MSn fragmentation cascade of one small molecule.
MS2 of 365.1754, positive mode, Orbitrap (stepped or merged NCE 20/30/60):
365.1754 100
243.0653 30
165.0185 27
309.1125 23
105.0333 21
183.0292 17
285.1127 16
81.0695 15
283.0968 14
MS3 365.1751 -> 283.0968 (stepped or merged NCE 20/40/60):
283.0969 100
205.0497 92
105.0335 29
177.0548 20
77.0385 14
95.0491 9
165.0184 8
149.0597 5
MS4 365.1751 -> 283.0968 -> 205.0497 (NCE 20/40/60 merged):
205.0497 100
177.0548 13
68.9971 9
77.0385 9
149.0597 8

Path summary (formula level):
C23H25O4+ -(C6H10)-> C17H15O4+
1. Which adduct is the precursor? [M+H]+
2. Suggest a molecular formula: C23H24O4
3. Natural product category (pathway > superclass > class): Polyketides > Phloroglucinols
4. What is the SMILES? CC12CCC3C1C(c1c(cc(O)c(C(=O)c4ccccc4)c1O)O2)C3(C)C
5. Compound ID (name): Clusiacyclol A
6. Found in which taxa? Clusia multiflora
